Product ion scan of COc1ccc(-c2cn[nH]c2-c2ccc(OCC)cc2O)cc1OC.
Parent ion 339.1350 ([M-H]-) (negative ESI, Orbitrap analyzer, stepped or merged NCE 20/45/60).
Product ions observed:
m/z (Th) | Abund % | Annotation
---: | ---: | ---:
339.1348 | 100 | C19H19N2O4-
309.0881 | 50 | C17H13N2O4-
310.0958 | 17 | C17H14N2O4-
280.0488 | 15 | 
252.0536 | 13 | 
295.0724 | 12 | C16H11N2O4-
236.0589 | 11 | 
208.0638 | 10 | 
